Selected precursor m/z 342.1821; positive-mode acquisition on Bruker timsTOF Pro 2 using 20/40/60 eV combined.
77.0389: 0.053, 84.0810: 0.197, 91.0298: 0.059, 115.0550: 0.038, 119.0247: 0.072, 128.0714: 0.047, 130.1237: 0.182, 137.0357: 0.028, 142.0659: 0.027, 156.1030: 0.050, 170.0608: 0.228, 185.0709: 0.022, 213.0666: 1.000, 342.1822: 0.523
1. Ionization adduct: [M+H]+
2. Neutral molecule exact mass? 341.1739
3. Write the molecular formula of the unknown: C19H23N3O3
4. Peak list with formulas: 213.0666 C12H9N2O2+, 170.0608 C11H8NO+, 84.0810 C5H10N+
5. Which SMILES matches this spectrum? CCOC1CCN(C(=O)Nc2cccc(Oc3ccccc3)n2)CC1
